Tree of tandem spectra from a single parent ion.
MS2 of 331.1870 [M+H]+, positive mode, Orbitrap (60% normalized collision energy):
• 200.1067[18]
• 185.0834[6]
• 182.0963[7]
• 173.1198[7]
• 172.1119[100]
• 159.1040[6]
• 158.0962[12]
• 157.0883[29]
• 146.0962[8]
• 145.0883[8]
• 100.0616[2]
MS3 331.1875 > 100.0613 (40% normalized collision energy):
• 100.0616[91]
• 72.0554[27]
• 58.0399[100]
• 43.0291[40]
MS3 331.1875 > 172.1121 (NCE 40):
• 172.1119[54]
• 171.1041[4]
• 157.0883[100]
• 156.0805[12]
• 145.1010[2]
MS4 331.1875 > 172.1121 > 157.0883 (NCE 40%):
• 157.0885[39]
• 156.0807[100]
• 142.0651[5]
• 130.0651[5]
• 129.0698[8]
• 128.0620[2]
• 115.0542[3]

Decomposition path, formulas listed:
C16H23N6O2+ -(C14H17NO2)-> C2H6N5+
C16H23N6O2+ -(C4H9N5O2)-> C12H14N+ -(CH3)-> C11H11N+
MolecularFormula: C16H22N6O2. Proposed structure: Cn1nnc(NC2CCCN(C(=O)OC)c3c(C)cc(C)cc32)n1.
